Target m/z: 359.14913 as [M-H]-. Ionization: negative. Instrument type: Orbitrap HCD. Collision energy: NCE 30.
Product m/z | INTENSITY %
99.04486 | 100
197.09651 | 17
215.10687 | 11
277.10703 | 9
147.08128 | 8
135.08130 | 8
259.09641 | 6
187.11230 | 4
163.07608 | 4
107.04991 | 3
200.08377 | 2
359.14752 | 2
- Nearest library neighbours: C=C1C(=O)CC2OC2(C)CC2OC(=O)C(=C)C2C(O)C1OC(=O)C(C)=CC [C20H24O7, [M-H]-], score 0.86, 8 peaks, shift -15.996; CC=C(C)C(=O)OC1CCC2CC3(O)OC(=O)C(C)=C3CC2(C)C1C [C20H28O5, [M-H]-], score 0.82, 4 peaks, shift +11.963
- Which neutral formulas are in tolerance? C15H25ClN4O4 (-0.1 ppm), C18H26F2O3S (-1.8 ppm), C20H24O6 (-2.4 ppm), C11H26FN4O6P (-2.8 ppm), C21H28OS2 (-4.9 ppm); 38 CHNOPSFCl formulas within 5 ppm
- Molecular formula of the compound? C20H24O6
- What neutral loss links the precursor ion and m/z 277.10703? C5H6O
- Degrees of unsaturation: 9
- What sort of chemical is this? Prenol lipids / Terpene lactones
- Output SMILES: C12CC(C)=CC(=O)C=C(C)C(OC(=O)C(C)=CC)C(O)C1C(=C)C(=O)O2
